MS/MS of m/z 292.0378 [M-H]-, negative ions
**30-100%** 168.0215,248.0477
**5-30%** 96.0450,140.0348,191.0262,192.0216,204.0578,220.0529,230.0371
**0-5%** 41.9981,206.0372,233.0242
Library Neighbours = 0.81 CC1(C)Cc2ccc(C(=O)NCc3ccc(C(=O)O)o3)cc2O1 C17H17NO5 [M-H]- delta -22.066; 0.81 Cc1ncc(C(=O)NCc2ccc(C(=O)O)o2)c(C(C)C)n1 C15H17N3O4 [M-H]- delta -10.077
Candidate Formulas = C14H12ClNO4 (-1.4 ppm), C9H13Cl2N5O2 (+1.5 ppm), C6H14Cl2FN5O3 (-2.4 ppm), C8H15F3NO3PS (-4.0 ppm), C15H7N3O4 (+4.8 ppm); 27 CHNOPSFCl formulas within 5 ppm
Formula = C14H12ClNO4
Fragments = 248.0477 C13H11ClNO2-, 230.0371 C13H9ClNO-, 168.0215 C8H7ClNO-
Diagnostic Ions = 41.9981 = cyanate
Rdbe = 9
Smiles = Cc1cc(Cl)ccc1C(=O)NCc1ccc(C(=O)O)o1
Instrument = Orbitrap ID-X
Collision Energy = NCE 20
